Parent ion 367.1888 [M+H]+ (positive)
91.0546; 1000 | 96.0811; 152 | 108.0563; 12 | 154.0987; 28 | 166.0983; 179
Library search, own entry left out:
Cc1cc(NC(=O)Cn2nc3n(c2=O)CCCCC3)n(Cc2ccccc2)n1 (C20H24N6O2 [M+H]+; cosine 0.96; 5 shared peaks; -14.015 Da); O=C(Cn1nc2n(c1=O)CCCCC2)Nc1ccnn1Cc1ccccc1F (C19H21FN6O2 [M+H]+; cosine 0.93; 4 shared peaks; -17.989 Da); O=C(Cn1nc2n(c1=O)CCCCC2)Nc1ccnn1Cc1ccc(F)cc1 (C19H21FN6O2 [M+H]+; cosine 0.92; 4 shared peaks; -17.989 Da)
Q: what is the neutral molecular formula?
C19H22N6O2
Note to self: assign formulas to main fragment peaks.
166.0983 C8H12N3O+; 91.0546 C7H7+
Assign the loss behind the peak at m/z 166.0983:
C11H11N3O
Structure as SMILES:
O=C(Cn1nc2n(c1=O)CCCCC2)Nc1ccnn1Cc1ccccc1
Which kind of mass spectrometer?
Bruker timsTOF Pro 2
CE:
60 eV
CCS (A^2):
192.0
